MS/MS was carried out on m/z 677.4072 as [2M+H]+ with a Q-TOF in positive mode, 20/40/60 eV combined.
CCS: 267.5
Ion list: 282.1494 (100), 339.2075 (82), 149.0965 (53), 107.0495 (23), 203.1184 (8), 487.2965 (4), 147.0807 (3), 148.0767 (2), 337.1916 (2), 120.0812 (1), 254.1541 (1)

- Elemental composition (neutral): C21H26N2O2
- Resolved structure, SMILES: C(CC)Oc1ccc(CNc2cc(C(=O)NC3CC3)ccc2C)cc1
